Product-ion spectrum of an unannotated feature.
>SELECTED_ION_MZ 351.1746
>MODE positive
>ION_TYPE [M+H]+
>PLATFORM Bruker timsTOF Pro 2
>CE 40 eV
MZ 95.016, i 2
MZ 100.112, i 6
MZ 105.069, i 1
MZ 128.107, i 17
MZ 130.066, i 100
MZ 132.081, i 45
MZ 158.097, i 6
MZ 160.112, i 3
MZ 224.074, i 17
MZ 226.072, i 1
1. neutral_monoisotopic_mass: 350.1664
2. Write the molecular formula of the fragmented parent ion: C18H27N2O3S+
3. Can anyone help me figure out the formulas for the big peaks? 224.074 C11H14NO2S+; 158.097 C11H12N+; 132.081 C9H10N+; 130.066 C9H8N+; 128.107 C7H14NO+; 100.112 C6H14N+
4. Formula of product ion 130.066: C9H8N+
5. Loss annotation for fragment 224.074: C7H13NO
6. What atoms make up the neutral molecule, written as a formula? C18H26N2O3S
7. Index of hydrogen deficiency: 7
8. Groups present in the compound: amide, sulfonamide, benzene ring, piperidine
9. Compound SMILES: CCS(=O)(=O)N1Cc2ccccc2CC1C(=O)N1CCCC(C)C1
